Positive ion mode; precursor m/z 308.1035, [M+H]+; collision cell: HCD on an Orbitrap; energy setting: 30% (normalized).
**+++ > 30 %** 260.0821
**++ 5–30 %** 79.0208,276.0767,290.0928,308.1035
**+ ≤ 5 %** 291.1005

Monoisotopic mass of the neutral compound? 307.0957. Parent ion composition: C17H14N3O3+. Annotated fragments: 291.1005 C17H13N3O2+; 290.0928 C17H12N3O2+; 276.0767 C16H10N3O2+; 260.0821 C16H10N3O+. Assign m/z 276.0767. C16H10N3O2+. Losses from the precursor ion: H2O (water) to 290.0928; CH4O (methanol) to 276.0767. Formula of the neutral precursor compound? C17H13N3O3. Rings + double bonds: 13. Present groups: methoxy; benzene ring; indole. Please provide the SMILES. COc1ccc2[nH]c(O)c(-c3[nH]c4ccccc4c3N=O)c2c1.
